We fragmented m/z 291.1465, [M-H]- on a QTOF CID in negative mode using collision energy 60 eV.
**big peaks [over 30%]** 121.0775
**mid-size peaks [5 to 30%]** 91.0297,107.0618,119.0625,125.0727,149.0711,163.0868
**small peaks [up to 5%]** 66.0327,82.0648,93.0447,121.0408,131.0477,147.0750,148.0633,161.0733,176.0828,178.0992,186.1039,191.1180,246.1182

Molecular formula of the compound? C14H20N4O3
Annotate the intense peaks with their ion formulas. 178.0992 C9H12N3O-, 163.0868 C9H11N2O-, 149.0711 C8H9N2O-, 125.0727 C6H9N2O-, 121.0775 C7H9N2-, 119.0625 C7H7N2-, 107.0618 C6H7N2-, 91.0297 C5H3N2-
Annotated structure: NC(=O)C1(O)CCCN(C(=O)c2[nH]nc3c2CCCC3)C1
